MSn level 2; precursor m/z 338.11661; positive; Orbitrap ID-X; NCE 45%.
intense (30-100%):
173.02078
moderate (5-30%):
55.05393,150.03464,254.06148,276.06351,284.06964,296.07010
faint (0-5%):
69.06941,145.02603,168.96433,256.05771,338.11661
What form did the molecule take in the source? [M+H]+
Molecular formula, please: C18H15F4NO
Give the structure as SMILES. CC1CCc2cc(F)ccc2N1C(=O)c1cccc(C(F)(F)F)c1
Compound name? (6-fluoro-2-methyl-3,4-dihydroquinolin-1(2H)-yl)[3-(trifluoromethyl)phenyl]methanone
